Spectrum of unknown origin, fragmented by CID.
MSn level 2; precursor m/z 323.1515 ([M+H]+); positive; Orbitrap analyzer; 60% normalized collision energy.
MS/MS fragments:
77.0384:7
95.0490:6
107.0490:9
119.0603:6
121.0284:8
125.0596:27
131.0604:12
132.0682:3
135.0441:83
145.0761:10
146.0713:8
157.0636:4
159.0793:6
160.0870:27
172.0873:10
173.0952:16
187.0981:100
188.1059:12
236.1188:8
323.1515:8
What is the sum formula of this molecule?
C18H18N4O2
Suggested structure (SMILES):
n1(C)cc(-c2cc(CNC(=O)c3cccc(OC)c3)ccn2)cn1
